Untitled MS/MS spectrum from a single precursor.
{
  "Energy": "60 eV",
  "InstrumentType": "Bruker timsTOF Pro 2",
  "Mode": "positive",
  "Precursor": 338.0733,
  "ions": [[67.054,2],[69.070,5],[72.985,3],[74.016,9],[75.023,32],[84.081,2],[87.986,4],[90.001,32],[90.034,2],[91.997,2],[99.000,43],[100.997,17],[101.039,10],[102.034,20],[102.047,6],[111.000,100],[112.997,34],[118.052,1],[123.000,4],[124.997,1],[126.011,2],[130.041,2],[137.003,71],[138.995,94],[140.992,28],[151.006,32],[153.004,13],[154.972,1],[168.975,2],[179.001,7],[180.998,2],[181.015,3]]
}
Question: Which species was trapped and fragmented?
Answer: [M+H]+
Question: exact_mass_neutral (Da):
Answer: 337.0652
Question: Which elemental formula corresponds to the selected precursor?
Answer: C15H17ClN3O2S+
Question: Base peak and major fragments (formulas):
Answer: 151.006 C7H4ClN2+, 111.000 C6H4Cl+, 90.001 C2H4NOS+, 75.023 C6H3+, 74.016 C6H2+
Question: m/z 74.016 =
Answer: C6H2+
Question: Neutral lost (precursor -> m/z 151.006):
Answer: C8H13NO2S
Question: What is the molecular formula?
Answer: C15H16ClN3O2S
Question: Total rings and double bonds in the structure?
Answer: 9
Question: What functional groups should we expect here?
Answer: amide; thioether; benzene ring; aryl chloride
Question: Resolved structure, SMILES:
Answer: c1ccc(Cl)c(-c2nnc(SCC(=O)NC3CCCC3)o2)c1
